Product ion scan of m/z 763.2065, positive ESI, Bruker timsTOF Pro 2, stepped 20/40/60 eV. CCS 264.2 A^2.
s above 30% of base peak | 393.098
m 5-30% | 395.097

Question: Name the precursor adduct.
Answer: [2M+Na]+
Question: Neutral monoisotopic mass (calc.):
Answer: 370.1084
Question: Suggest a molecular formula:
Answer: C20H19ClN2O3
Question: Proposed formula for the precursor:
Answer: C40H38Cl2N4NaO6+
